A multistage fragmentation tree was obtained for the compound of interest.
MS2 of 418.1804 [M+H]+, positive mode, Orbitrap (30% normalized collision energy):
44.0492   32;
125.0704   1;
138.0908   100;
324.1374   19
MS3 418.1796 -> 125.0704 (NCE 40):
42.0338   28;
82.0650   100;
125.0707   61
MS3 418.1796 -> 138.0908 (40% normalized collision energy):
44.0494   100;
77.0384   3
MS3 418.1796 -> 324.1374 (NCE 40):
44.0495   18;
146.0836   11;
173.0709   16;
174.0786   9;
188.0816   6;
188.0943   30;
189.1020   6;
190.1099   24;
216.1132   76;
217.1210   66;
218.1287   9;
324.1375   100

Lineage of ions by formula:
C21H28N3O4S+ -(C13H16N2O3S)-> C8H12NO+
C21H28N3O4S+ -(C6H6O)-> C15H22N3O3S+
{"formula": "C21H27N3O4S", "smiles": "CCCS(=O)(=O)N1CCc2ccc(NC(=O)NCCOc3ccccc3)cc2C1"}
